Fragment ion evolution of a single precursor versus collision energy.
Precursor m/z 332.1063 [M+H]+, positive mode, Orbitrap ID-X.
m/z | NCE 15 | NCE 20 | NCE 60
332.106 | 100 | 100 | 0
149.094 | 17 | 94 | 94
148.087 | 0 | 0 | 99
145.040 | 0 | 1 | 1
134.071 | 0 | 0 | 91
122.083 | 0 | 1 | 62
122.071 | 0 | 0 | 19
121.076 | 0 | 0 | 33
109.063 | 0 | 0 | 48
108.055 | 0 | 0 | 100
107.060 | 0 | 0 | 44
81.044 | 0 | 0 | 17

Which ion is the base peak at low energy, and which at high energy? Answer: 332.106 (C16H18N3O3S+) and 108.055 (C5H6N3+), respectively.
FORMULA	C16H17N3O3S
SMILES	O=S(=O)(Nc1cnc(CC2CC2)nc1)c1ccc2c(c1)COC2
NAME	N-[2-(cyclopropylmethyl)pyrimidin-5-yl]-1,3-dihydro-2-benzofuran-5-sulfonamide
